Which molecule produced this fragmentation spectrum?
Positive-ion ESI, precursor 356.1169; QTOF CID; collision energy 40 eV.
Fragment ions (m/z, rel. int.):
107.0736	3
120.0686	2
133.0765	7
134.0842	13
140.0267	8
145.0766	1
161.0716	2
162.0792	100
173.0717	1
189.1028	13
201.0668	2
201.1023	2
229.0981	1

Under [M+H]+, neutral M equals 356.1169 - 1.0073 = 355.1096 Da.
Mass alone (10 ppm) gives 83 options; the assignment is C19H18ClN3O2, error +2.4 ppm, RDBE 12.
What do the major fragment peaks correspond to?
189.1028 C11H13N2O+, loss of C8H6ClNO
140.0267 C7H7ClN+, loss of C12H12N2O2
134.0842 C8H10N2+, loss of C11H9ClNO2
133.0765 C8H9N2+, loss of C11H10ClNO2
107.0736 C7H9N+, loss of C12H10ClN2O2
Pieces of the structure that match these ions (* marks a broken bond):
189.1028 *CC(*)Nc1ccc2c(c1)CCC(=O)N2
140.0267 *CN(*)c1cccc(Cl)c1
Output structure O=C1CCc2cc(NC3CCN(c4cccc(Cl)c4)C3=O)ccc2N1, formula C19H18ClN3O2.
